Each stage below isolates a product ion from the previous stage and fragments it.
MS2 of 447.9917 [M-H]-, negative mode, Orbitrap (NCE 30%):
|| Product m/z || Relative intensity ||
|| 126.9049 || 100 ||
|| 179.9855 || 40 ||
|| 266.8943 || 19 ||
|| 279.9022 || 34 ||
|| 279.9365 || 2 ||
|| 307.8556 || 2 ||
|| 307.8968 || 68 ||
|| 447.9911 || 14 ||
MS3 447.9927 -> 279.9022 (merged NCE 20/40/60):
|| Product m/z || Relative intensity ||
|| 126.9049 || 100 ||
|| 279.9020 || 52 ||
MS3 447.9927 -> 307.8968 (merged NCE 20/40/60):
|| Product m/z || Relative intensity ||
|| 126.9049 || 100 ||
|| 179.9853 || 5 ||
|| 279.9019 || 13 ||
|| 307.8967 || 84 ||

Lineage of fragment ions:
C15H16ClIN3O3- -(C8H12N2O2)-> C7H4ClINO-
C15H16ClIN3O3- -(C7H12N2O)-> C8H4ClINO2-
1. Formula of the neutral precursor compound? C15H17ClIN3O3
2. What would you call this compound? K-Ras(G12C) inhibitor 12
3. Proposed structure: C=CC(=O)N1CCN(C(=O)CNc2cc(I)c(Cl)cc2O)CC1
